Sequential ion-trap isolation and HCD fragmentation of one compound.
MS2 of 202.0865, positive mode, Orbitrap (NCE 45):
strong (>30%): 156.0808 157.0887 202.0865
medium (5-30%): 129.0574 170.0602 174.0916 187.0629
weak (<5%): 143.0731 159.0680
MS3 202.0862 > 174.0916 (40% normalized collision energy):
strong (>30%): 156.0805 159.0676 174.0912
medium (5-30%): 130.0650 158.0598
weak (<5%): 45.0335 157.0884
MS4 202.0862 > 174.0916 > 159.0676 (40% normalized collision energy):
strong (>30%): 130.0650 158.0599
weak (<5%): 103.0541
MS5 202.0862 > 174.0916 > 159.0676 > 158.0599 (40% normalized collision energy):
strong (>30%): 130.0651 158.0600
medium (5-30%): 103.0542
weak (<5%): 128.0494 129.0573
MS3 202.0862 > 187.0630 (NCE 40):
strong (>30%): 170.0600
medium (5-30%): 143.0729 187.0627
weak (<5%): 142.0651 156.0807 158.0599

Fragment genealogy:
C12H12NO2+ -(CO)-> C11H12NO+ -(CH3)-> C10H9NO+ -(H)-> C10H8NO+
C12H12NO2+ -(CH3)-> C11H9NO2+
ADDUCT: [M+H]+
FORMULA: C12H11NO2
SMILES: CC(C(=O)O)c1cnc2ccccc2c1
NAME: 2-(quinolin-3-yl)propanoic acid
